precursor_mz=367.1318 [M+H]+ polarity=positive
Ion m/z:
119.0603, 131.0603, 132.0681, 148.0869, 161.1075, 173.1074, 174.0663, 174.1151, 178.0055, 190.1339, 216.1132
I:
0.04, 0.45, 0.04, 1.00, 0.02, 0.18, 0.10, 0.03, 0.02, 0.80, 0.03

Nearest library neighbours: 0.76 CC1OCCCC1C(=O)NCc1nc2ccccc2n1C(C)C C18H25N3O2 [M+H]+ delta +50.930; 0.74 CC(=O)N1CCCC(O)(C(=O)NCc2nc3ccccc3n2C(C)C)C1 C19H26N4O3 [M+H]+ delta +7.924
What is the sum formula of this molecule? C20H19ClN4O
Formula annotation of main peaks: 190.1339 C11H16N3+; 174.0663 C9H8N3O+; 173.1074 C11H13N2+; 148.0869 C8H10N3+; 131.0603 C8H7N2+
Present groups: amide, benzene ring, indole, imidazole, aryl chloride
Deduced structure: CCCn1cnc2cc(CNC(=O)c3cc4cc(Cl)ccc4[nH]3)ccc21
Structure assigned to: 5-CHLORO-N-[(1-PROPYL-1H-1,3-BENZODIAZOL-5-YL)METHYL]-1H-INDOLE-2-CARBOXAMIDE
Which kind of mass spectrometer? Orbitrap ID-X
Collision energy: 60% (normalized)
